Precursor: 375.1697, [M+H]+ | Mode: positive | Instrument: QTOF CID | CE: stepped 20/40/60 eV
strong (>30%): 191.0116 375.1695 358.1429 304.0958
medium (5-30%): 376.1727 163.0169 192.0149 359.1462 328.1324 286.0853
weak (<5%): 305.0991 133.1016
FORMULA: C18H22F4N2O2
PRECURSOR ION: C18H23F4N2O2+
NEUTRAL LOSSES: H3N (ammonia) to 358.1429
RDBE: 7
GROUPS: amide, primary amine, benzene ring, piperidine, trifluoromethyl, aryl fluoride
SMILES: NC1CCOC(C2CCN(C(=O)c3cccc(C(F)(F)F)c3F)CC2)C1
